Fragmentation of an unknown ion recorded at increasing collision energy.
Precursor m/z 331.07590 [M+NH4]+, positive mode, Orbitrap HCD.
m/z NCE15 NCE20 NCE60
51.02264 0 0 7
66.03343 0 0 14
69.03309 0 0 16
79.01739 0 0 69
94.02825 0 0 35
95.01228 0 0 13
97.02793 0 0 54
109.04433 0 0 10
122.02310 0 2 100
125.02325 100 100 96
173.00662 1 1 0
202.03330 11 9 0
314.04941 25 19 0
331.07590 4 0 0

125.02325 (C6H5O3+) dominates at low energy and 122.02310 (C6H4NO2+) at high energy.
FRAGMENTS	314.04941 C13H13FNO5S+; 202.03330 C8H9FNO2S+; 125.02325 C6H5O3+; 122.02310 C6H4NO2+; 97.02793 C5H5O2+; 95.01228 C5H3O2+; 94.02825 C5H4NO+; 79.01739 C5H3O+
FORMULA	C13H12FNO5S
SMILES	Cc1cc(F)ccc1S(=O)(=O)NCc1ccc(C(=O)O)o1
